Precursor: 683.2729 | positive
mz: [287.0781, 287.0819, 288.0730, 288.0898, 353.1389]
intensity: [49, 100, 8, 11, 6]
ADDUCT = [2M+Na]+
FORMULA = C18H22N2O2S
RDBE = 9
GROUPS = imide, thiazole
SMILES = CC(c1nc(C(C)(C)C)cs1)N1C(=O)C2C3C=CC(C3)C2C1=O
INSTRUMENT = Bruker timsTOF Pro 2
COLLISION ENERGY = 60 eV
CCS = 247.2
